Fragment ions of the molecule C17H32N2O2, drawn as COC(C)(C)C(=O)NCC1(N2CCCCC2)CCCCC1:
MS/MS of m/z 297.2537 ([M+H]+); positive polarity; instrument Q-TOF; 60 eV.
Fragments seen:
       m/z     height Annotation
   67.0543      0.318      C5H7+
   73.0648      0.588     C4H9O+
   86.0965      0.947    C5H12N+
   91.0549      0.111      C7H7+
   93.0702      0.288      C7H9+
   95.0858      1.000     C7H11+
  110.0965      0.182    C7H12N+
  152.1437      0.200   C10H18N+
Ion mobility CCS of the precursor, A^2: 171.9
